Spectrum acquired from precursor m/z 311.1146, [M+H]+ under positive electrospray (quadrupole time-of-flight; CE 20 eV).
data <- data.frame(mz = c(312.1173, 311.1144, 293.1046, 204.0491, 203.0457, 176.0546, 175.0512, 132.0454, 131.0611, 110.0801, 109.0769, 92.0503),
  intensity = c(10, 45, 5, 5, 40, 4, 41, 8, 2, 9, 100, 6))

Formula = C16H14N4O3
Smiles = c1cccc2c(=O)[nH]c(=O)n(CC(=O)NCc3ccccn3)c12
